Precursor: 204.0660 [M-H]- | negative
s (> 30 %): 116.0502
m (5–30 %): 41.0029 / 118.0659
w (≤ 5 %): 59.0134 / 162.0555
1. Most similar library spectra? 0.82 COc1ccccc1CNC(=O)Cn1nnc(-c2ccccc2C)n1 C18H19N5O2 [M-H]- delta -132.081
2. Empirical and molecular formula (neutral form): C11H11NO3
3. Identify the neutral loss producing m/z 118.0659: C3H2O3
4. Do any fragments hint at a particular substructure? 59.0134 = acetate or sugar cross-ring ion
5. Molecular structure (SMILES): CC(=O)N1c2ccccc2CC1C(=O)O
6. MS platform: Orbitrap ID-X
7. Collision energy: NCE 60%
